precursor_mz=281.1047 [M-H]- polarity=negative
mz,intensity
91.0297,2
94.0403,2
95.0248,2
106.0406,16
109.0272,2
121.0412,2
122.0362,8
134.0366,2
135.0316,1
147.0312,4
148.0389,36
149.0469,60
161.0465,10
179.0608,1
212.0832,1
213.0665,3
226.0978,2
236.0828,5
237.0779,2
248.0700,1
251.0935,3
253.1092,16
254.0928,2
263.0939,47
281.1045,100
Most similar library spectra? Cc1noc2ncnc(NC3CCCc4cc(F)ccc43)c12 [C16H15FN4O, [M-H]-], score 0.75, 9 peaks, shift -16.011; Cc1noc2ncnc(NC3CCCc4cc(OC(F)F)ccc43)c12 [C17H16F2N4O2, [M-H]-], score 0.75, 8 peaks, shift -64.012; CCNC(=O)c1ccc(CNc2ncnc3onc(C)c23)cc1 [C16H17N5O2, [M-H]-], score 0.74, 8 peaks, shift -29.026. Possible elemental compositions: C15H14N4O2 (+1.1 ppm), C12H23FO2S2 (-1.3 ppm), C10H17F3N4S (-2.2 ppm), C14H19ClN2O2 (-5.4 ppm), C8H11FN10O (+6.5 ppm); 27 CHNOPSFCl formulas within 10 ppm. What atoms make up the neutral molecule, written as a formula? C15H14N4O2. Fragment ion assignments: 263.0939 C15H11N4O-, 253.1092 C14H13N4O-, 236.0828 C14H10N3O-, 161.0465 C7H5N4O-, 149.0469 C6H5N4O-, 147.0312 C6H3N4O-, 122.0362 C5H4N3O-, 106.0406 C5H4N3-. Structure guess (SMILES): Cc1noc2ncnc(NC3c4ccccc4CC3O)c12. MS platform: Bruker timsTOF Pro 2. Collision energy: 20/40/60 eV combined. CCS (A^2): 164.0.
